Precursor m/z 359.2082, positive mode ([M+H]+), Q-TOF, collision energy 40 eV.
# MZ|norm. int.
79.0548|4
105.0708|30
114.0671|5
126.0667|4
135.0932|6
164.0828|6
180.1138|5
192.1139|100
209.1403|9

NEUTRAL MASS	358.2005
FORMULA	C19H26N4O3
FRAGMENTS	209.1403 C10H17N4O+, 192.1139 C10H14N3O+, 180.1138 C9H14N3O+, 164.0828 C8H10N3O+, 126.0667 C5H8N3O+, 114.0671 C4H8N3O+, 105.0708 C8H9+, 79.0548 C6H7+
RDBE	9
SMILES	Cc1cccc(CC(=O)NCC2CC(c3nn(C)c(=O)n3C)CC2O)c1
